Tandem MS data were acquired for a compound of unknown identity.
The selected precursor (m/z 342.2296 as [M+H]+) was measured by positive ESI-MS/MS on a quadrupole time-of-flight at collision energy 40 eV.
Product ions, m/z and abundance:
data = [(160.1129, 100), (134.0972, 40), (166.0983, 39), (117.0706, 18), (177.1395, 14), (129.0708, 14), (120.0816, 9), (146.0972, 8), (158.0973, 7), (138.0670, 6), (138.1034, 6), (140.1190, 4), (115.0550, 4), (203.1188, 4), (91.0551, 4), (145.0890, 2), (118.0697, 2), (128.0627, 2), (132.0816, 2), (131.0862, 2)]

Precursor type [M+H]+; M(neutral) = 342.2296 - 1.0073 = 341.2223 Da.
Candidate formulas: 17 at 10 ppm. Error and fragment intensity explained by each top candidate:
C16H28FN5O2 -1.1 ppm, 89%
C19H27N5O +2.2 ppm, 99%
C17H32N3O2P -2.6 ppm, 89%
C18H32ClN3O -3.1 ppm, 43%
C16H31N5OS -7.6 ppm, 89%
Most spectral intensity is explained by C19H27N5O; it sits at +2.2 ppm with RDBE 9.
Diagnostic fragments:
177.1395 C11H17N2+, loss of C8H11N3O
166.0983 C8H12N3O+, loss of C11H16N2
160.1129 C11H14N+, loss of C8H14N4O
134.0972 C9H12N+, loss of C10H16N4O
129.0708 C10H9+, loss of C9H19N5O
120.0816 C8H10N+, loss of C11H18N4O
117.0706 C9H9+, loss of C10H19N5O
Putative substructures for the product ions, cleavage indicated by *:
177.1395 *NC1CCN(C)C1c1ccccc1
166.0983 *C(=O)Nc1c(C)nn(CC)c1C
160.1129 *C1CCN(C)C1c1ccccc1
134.0972 *CN(C)C(*)c1ccccc1
The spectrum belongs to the C19H27N5O compound CCn1nc(C)c(NC(=O)NC2CCN(C)C2c2ccccc2)c1C.
